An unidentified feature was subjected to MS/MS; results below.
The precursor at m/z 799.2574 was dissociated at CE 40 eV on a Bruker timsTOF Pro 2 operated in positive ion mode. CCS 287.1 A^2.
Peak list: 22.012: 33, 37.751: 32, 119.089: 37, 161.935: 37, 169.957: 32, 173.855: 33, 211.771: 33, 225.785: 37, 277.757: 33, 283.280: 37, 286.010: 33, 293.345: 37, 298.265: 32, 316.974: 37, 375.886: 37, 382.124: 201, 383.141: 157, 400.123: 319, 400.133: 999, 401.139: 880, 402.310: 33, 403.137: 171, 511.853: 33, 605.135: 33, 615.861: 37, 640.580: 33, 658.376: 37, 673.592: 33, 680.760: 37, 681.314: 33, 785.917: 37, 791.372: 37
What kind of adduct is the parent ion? [2M+H]+. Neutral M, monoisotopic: 399.1253. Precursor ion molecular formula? C40H43N6O8S2+. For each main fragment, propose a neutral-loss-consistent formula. 400.133 C20H22N3O4S+. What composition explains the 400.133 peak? C20H22N3O4S+. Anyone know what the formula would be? C20H21N3O4S. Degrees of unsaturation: 12. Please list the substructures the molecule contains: amide; alcohol; sulfonamide; benzene ring; pyridine; pyrrolidine. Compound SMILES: O=C(Nc1ccc(S(=O)(=O)N2CC3CC4CC3C2C4O)cc1)c1ccccn1.
